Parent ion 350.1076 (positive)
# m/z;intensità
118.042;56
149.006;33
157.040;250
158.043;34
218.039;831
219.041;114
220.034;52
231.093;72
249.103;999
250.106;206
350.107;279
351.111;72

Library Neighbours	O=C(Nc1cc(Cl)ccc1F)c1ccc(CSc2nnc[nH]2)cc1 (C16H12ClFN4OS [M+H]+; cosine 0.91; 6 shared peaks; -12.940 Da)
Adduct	[M+H]+
Candidate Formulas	C13H18F2N3O4P (+0.1 ppm), C18H15N5OS (+1.7 ppm), C14H23NO5S2 (-4.1 ppm), C11H22Cl2FN3O4 (+9.1 ppm), C15H16ClF4N3 (+9.8 ppm); 85 CHNOPSFCl formulas within 10 ppm
Formula	C18H15N5OS
Groups	amide, nitrile, thioether, benzene ring
Smiles	Cc1ccc(C#N)cc1NC(=O)c1ccc(CSc2nnc[nH]2)cc1
Instrument	Bruker timsTOF Pro 2
Collision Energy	20 eV
Ccs	180.6
